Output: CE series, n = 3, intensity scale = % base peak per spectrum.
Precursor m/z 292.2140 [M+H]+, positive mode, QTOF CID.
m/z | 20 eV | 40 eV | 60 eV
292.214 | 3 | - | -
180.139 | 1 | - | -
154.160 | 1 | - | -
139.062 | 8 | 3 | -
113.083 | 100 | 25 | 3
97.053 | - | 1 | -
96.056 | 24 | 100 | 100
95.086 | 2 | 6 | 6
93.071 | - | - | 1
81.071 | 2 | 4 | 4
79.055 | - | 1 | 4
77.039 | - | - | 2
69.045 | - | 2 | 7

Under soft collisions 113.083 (C4H9N4+) leads; under hard collisions 96.056 (C4H6N3+) leads.
{"formula": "C15H25N5O", "smiles": "C1CCCCC1C1CC1CNC(=O)NCc1ncn(C)n1"}
